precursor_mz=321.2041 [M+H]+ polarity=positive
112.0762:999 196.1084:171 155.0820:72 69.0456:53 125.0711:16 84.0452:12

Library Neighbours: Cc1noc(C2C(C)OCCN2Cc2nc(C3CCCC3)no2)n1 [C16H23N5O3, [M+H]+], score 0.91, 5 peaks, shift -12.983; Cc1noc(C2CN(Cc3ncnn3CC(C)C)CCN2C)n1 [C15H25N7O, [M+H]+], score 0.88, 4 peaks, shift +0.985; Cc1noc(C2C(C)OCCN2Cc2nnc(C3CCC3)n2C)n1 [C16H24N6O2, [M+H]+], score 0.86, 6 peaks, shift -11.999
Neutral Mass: 320.1961
Formula: C15H24N6O2
Precursor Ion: C15H25N6O2+
Fragments: 196.1084 C9H14N3O2+; 155.0820 C7H11N2O2+; 112.0762 C6H10NO+
Groups: tertiary amine; morpholine
Smiles: n1(CC(C)C)ncnc1CN1CCOC(C)C1c1nc(C)no1
Instrument: Bruker timsTOF Pro 2
Collision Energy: 40 eV
Ccs: 174.8
